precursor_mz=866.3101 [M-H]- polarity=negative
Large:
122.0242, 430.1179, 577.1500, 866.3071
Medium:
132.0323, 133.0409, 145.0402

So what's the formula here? C45H50ClN7O7S. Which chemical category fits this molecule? Diazinanes / Piperazines. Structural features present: amide; tertiary amine; aniline nitrogen; nitro; sulfonamide; benzene ring; pyridine. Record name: Venetoclax. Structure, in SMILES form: CC1(C)CCC(CN2CCN(c3ccc(C(=O)NS(=O)(=O)c4ccc(NCC5CCOCC5)c([N+](=O)[O-])c4)c(Oc4cnc5[nH]ccc5c4)c3)CC2)=C(c2ccc(Cl)cc2)C1. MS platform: Orbitrap ID-X, MSn scans merged into one pseudo-MS2. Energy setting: merged NCE 20/40/45/60.
